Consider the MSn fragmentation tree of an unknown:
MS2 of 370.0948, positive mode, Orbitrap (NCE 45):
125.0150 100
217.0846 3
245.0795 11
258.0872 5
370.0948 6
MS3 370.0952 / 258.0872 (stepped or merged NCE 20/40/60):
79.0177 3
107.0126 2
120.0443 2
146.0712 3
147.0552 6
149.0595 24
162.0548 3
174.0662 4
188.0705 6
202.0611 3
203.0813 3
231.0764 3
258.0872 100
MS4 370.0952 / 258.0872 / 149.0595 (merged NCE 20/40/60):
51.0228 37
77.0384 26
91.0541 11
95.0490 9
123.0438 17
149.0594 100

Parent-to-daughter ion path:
C19H17ClN3O3+, minus C6H5Cl gives C13H12N3O3+
Adduct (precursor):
[M+H]+
Top-ranked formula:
C19H16ClN3O3
Compound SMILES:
O=c1c(NCc2ccccc2Cl)nccn1-c1ccc2c(c1)OCCO2
Name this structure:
3-{[(2-chlorophenyl)methyl]amino}-1-(2,3-dihydro-1,4-benzodioxin-6-yl)-1,2-dihydropyrazin-2-one
